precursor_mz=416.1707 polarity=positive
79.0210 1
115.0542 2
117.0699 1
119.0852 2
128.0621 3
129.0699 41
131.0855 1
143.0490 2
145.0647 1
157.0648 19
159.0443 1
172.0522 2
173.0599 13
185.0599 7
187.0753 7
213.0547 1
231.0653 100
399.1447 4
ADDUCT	[M+NH4]+
FORMULA	C22H22O7
NP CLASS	Shikimates and Phenylpropanoids; Lignans
SMILES	COc1cc(C2c3cc4c(cc3CC3COC(=O)C32)OCO4)cc(OC)c1OC
NAME	Deoxypodophyllotoxin
REPORTED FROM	Anthriscus sylvestris, Podophyllum peltatum, Sinopodophyllum hexandrum, Hernandia ovigera, among others
INSTRUMENT	Orbitrap ID-X
COLLISION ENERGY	merged NCE 15/20/60
